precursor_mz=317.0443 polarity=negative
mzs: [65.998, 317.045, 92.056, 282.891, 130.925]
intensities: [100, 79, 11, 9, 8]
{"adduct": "[M-H]-", "formula": "C14H11ClN4O3", "smiles": "COc1cc(C(=O)Nc2cnn(-c3ccccc3Cl)c2)on1", "instrument": "Bruker timsTOF Pro 2", "collision_energy": "20/40/60 eV combined", "ccs": "196.0"}
